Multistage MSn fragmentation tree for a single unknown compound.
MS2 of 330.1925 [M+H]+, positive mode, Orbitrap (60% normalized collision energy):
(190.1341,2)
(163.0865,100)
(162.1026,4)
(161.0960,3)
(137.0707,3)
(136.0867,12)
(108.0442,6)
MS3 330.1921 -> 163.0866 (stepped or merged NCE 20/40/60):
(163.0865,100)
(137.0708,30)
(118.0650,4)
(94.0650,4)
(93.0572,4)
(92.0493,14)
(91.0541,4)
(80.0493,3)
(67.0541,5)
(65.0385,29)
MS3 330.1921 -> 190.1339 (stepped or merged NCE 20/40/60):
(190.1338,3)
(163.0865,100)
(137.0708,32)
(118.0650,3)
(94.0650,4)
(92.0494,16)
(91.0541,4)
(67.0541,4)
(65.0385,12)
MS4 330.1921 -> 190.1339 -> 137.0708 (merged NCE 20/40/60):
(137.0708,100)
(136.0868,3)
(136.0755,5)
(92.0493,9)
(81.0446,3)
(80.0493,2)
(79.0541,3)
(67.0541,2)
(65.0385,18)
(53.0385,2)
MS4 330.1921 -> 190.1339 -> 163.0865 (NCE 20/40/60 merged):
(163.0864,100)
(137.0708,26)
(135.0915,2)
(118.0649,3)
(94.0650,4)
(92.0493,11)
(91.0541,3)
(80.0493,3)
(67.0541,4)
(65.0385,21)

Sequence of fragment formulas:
C17H24N5O2+ -(C8H13N3O)-> C9H11N2O+
C17H24N5O2+ -(C6H8N2O2)-> C11H16N3+
1. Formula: C17H23N5O2
2. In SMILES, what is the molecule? Cc1cc(C)n(CCNC(=O)C(C)n2nc3c(cc2=O)CCC3)n1
